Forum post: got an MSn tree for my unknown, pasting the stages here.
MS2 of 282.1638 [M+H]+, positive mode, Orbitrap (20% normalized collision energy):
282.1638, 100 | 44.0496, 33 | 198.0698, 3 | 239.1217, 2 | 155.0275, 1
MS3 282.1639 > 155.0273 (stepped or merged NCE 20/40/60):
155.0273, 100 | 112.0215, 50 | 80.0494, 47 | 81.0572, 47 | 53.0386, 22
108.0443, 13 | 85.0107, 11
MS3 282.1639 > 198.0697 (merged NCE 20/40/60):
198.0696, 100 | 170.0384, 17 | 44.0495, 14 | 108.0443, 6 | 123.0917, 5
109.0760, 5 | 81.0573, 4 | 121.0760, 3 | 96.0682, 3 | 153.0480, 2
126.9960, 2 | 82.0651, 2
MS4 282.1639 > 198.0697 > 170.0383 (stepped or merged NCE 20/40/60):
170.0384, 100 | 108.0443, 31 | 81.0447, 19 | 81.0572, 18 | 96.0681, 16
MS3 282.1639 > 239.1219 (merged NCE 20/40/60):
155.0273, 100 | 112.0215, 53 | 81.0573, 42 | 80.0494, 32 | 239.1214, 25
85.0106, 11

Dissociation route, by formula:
C14H24N3OS+ -(C8H17N)-> C6H7N2OS+
C14H24N3OS+ -(C6H12)-> C8H12N3OS+ -(C2H4)-> C6H8N3OS+
C14H24N3OS+ -(C2H5N)-> C12H19N2OS+
1. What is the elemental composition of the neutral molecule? C14H23N3OS
2. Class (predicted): Organic oxygen compounds > Organooxygen compounds > Ethers
3. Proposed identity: Xanomeline
4. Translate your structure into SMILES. CCCCCCOc1nsnc1C1=CCCN(C)C1
